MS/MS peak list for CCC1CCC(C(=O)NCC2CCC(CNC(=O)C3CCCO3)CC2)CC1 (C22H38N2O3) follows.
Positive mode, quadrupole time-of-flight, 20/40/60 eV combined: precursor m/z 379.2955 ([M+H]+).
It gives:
Small (below 5%): 67.0543 116.0709 128.0714 143.1548 156.1389 264.2319 281.2584 291.2425
Medium (5-30%): 69.0699 71.0492 109.1015 111.1171 126.1282 224.1651
Large (above 30% of base peak): 241.1916 379.2959
Collision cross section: 200.1
